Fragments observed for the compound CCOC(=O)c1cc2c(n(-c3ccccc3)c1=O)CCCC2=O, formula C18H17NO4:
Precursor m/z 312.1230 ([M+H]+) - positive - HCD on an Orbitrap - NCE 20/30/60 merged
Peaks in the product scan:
"peak_mz","Int."
"167.073","3"
"182.060","6"
"182.096","3"
"192.080","3"
"196.075","4"
"210.055","4"
"210.091","6"
"220.076","6"
"236.071","3"
"238.086","16"
"248.070","5"
"266.081","41"
"284.092","100"
"312.123","13"
